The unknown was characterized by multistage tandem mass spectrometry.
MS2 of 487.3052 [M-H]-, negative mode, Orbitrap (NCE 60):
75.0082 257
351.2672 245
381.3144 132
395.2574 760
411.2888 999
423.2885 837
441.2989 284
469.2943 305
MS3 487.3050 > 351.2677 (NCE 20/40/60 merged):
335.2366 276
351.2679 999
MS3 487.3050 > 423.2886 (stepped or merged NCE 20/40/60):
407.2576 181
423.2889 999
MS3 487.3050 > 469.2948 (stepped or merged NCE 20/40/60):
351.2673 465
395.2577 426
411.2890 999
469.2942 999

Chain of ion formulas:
C29H43O6- -(C4H8O5)-> C25H35O-
C29H43O6- -(CH4O3)-> C28H39O3-
C29H43O6- -(H2O)-> C29H41O5-
1. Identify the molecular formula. C29H44O6
2. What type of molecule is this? Hydroxysteroids
3. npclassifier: Terpenoids > Triterpenoids
4. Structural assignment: CC1(C)CCC2(C(=O)O)CCC3=C(CCC4C3(C)CCC3C4(C)CC(O)C(O)C3(C)C(=O)O)C2C1
5. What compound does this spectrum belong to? Polygalic acid
